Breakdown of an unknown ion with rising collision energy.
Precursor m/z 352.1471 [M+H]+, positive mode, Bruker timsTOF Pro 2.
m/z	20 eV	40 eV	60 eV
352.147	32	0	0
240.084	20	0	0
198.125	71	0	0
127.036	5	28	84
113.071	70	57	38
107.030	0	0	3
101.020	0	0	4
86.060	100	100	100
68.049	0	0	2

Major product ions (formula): 240.084 C12H12F2NO2+; 127.036 C7H5F2+; 113.071 C5H9N2O+; 86.060 C4H8NO+
Based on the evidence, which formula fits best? C17H19F2N3O3
Compound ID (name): 2-(2,3-difluorophenyl)-1-{3-[5-(propan-2-yl)-1,3,4-oxadiazol-2-yl]morpholin-4-yl}ethan-1-one
Connectivity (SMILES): CC(C)c1nnc(C2COCCN2C(=O)Cc2cccc(F)c2F)o1
